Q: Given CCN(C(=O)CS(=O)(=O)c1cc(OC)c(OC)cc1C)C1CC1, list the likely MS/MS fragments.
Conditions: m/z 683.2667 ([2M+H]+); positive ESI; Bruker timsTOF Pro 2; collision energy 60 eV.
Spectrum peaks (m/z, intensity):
Big peaks (30-100%) at m/z 152.084 86.097.
Mid-size peaks (5-30%) at m/z 112.077 167.071 190.054 154.088 137.059 165.090.
Small peaks (0-5%) at m/z 151.076 278.174 188.109.
